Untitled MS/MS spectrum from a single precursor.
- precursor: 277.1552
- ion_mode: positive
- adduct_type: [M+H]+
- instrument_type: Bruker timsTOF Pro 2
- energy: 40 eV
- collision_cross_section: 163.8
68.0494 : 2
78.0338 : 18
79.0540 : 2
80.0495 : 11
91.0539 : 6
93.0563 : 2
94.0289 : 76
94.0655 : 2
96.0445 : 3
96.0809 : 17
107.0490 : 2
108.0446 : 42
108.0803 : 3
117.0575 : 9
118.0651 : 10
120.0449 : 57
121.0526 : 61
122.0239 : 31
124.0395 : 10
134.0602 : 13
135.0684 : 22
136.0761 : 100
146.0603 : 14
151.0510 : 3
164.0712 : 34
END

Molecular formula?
C15H20N2O3
Connectivity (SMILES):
C(=O)(c1ncccc1OCCC)N1CC(O)C2(CC2)C1
